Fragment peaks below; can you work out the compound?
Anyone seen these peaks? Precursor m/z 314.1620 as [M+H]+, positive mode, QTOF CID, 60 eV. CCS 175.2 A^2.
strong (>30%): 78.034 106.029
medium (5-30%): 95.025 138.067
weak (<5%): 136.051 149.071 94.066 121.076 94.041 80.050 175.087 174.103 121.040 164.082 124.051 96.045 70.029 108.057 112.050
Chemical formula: C16H19N5O2
What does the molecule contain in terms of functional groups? amide; aniline nitrogen; pyridine; piperazine; pyrimidine
Q: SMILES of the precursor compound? CCOc1ccnc(N2CCN(C(=O)c3ccncc3)CC2)n1
